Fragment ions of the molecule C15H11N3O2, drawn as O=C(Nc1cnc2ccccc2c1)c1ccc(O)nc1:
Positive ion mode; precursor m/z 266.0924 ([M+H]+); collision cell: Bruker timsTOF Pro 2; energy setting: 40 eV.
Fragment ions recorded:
+++, >30%: m/z 122.024 [C6H4NO2+], 145.077 [C9H9N2+]
++, 5-30%: m/z 94.029 [C5H4NO+], 117.057, 118.066, 128.050 [C9H6N+], 144.069 [C9H8N2+], 146.060, 171.056 [C10H7N2O+], 266.093 [C15H12N3O2+]
+, <5%: m/z 91.054
